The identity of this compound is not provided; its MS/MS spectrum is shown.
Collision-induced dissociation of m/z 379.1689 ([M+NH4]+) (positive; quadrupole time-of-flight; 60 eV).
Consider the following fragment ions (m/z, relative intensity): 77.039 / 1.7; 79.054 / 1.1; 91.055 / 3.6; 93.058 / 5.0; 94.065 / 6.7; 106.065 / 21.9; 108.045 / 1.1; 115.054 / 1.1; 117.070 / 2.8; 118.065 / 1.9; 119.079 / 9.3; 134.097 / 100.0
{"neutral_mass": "361.1348", "precursor_ion": "C19H27N2O4S+", "fragments": "134.097 C9H12N+; 94.065 C6H8N+; 93.058 C6H7N+", "formula": "C19H23NO4S", "rdbe": "9", "groups": "carboxylic acid; aniline nitrogen; sulfonamide; benzene ring", "smiles": "Cc1cc(C)c(S(=O)(=O)Nc2ccc(C(C)(C)C(=O)O)cc2)c(C)c1"}
